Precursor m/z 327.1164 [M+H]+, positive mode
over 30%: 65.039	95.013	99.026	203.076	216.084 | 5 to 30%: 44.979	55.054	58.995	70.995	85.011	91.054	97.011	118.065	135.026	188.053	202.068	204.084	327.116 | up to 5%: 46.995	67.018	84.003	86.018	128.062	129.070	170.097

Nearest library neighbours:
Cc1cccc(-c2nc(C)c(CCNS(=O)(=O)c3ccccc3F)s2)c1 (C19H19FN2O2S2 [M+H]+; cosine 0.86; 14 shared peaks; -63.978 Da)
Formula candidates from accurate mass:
C18H18N2O2S (+0.7 ppm), C18H15F5 (-0.8 ppm), C10H14N8O5 (+1.3 ppm), C13H19ClN6S (+3.3 ppm), C23H15FO (-4.8 ppm); 33 CHNOPSFCl formulas within 5 ppm
Top-ranked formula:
C18H18N2O2S
MS2 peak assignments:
216.084 C13H14NS+, 204.084 C12H14NS+, 203.076 C12H13NS+, 202.068 C12H12NS+, 188.053 C11H10NS+, 97.011 C5H5S+, 95.013 C5H3O2+, 91.054 C7H7+
Enter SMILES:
Cc1cccc(-c2nc(C)c(CCNC(=O)c3ccco3)s2)c1
Which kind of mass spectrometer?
Orbitrap ID-X, MSn scans merged into one pseudo-MS2
Energy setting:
NCE 20/40/45/60 merged
